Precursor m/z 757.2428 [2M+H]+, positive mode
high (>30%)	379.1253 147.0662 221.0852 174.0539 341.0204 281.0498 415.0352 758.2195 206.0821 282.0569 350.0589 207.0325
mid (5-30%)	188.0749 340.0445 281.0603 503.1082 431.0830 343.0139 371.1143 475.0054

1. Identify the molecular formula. C19H17F3N2O3
2. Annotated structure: Cc1ccc(NC(=O)C2CC(=O)N(c3cccc(C(F)(F)F)c3)C2)c(O)c1
3. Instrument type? Bruker timsTOF Pro 2
4. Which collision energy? 20/40/60 eV combined
5. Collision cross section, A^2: 251.5
